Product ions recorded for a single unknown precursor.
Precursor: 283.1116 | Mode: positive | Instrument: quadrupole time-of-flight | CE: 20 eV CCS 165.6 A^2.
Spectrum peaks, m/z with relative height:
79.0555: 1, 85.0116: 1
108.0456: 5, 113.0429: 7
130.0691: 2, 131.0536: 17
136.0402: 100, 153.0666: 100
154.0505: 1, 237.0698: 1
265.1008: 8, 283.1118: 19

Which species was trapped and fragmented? [M+H]+
Deduce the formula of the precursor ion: C13H19N2O3S+
Give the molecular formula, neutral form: C13H18N2O3S
Identify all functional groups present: amide, alcohol, thioether
Candidate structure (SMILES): O=C(NC1(CO)CCSCC1)c1ncoc1C1CC1
